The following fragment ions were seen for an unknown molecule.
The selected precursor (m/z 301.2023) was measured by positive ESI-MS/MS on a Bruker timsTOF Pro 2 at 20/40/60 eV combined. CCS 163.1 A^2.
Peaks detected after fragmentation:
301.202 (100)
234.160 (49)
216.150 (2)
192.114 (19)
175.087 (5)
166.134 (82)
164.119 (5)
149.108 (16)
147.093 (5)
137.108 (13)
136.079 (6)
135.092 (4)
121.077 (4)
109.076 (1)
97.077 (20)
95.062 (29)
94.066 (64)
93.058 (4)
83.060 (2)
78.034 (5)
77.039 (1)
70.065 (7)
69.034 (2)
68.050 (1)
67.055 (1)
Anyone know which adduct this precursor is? [M+H-H2O]+. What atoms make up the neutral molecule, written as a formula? C17H26N4O2. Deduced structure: CCc1noc(CC)c1CNCC1CCOC1c1cnn(C)c1. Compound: [(3,5-diethyl-1,2-oxazol-4-yl)methyl]({[(2S,3R)-2-(1-methyl-1H-pyrazol-4-yl)oxolan-3-yl]methyl})amine.
